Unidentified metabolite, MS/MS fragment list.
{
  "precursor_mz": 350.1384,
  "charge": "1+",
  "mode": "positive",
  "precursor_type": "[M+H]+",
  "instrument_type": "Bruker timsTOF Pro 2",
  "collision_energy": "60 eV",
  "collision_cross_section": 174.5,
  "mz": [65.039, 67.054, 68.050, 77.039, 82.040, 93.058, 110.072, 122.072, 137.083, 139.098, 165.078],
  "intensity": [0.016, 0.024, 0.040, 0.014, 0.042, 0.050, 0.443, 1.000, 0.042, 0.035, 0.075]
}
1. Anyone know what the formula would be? C16H20ClN5O2
2. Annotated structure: CC(CNC(=O)NCc1nnc2n1CCC2)Oc1cccc(Cl)c1
3. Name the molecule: 1-[2-(3-chlorophenoxy)propyl]-3-({5H,6H,7H-pyrrolo[2,1-c][1,2,4]triazol-3-yl}methyl)urea
